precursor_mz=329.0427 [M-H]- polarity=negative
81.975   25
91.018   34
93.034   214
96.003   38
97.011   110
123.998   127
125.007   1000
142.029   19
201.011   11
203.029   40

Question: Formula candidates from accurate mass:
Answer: C16H6N6O3 (-0.5 ppm), C16H14N2O2S2 (+0.9 ppm), C10H16F2N2O4S2 (-6.0 ppm); 104 CHNOPSFCl formulas within 10 ppm
Question: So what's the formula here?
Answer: C16H14N2O2S2
Question: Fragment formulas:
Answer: 125.007 C6H5OS-, 123.998 C6H4OS-, 93.034 C6H5O-
Question: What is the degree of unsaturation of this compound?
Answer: 11
Question: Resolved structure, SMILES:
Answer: Cc1sc2nc(C3CSc4ccccc4O3)[nH]c(=O)c2c1C
Question: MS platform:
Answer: Bruker timsTOF Pro 2
Question: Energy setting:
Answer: 60 eV
Question: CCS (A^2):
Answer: 190.7
